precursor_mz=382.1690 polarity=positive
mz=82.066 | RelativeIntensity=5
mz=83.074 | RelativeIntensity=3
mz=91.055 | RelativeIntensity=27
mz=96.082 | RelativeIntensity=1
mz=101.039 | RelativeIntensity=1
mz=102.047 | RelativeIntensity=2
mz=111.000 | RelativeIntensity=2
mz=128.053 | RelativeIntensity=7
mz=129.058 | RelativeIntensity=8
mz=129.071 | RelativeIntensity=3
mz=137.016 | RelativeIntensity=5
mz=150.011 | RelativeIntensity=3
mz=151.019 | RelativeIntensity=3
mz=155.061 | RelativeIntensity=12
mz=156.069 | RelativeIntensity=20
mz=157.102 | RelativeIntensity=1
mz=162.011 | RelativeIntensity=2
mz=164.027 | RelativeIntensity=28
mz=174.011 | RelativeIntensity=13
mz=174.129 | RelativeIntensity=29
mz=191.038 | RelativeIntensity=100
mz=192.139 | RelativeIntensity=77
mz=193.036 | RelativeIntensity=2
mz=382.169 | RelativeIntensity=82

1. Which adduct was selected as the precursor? [M+H]+
2. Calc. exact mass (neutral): 381.1608
3. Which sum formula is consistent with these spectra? C22H24ClN3O
4. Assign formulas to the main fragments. 192.139 C12H18NO+, 191.038 C10H8ClN2+, 174.129 C12H16N+
5. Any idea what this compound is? (1-{[3-(3-chlorophenyl)-1H-pyrazol-4-yl]methyl}-3-phenylpiperidin-3-yl)methanol
6. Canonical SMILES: OCC1(c2ccccc2)CCCN(Cc2c[nH]nc2-c2cccc(Cl)c2)C1
7. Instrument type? Bruker timsTOF Pro 2
8. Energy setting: 20/40/60 eV combined
9. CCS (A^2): 187.2
